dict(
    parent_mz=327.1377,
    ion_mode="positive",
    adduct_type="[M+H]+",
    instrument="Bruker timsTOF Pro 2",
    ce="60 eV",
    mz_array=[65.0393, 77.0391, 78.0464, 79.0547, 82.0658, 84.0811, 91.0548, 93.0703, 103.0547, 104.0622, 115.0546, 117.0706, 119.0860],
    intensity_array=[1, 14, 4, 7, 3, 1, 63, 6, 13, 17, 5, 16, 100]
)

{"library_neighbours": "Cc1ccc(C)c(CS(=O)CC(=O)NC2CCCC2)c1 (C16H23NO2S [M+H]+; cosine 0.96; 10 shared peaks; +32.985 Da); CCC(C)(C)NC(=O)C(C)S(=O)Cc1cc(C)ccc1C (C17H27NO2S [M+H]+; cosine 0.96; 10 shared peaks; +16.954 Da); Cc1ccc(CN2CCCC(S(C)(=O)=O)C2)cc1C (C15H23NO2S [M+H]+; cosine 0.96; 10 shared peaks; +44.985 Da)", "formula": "C15H22N2O4S", "smiles": "Cc1cc(C)cc(CNS(=O)(=O)N2CCC(C(=O)O)CC2)c1", "name": "1-{[(3,5-dimethylphenyl)methyl]sulfamoyl}piperidine-4-carboxylic acid"}
